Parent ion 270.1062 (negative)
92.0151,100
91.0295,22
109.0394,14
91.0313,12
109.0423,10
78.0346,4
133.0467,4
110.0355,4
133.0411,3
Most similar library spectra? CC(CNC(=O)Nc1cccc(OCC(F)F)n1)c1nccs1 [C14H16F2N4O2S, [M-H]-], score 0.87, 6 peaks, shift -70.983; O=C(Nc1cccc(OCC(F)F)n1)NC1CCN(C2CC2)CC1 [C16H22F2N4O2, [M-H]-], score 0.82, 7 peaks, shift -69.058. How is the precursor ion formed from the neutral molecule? [M-H]-. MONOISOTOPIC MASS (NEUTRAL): 271.1132. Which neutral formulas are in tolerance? C12H15F2N3O2 (+0.9 ppm), C9H16F3N3O3 (-3.3 ppm), C9H22ClN3O2S (+5.0 ppm), C8H22N3O3PS (+5.6 ppm); 18 CHNOPSFCl formulas within 10 ppm. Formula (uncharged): C12H15F2N3O2. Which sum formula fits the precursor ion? C12H14F2N3O2-. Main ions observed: 109.0394 C5H5N2O-, 91.0295 C5H3N2-, 78.0346 C5H4N-. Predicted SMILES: O=C(NCC1CC1)Nc1cccc(OCC(F)F)n1. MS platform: Bruker timsTOF Pro 2. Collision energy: 60 eV. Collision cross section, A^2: 164.1.
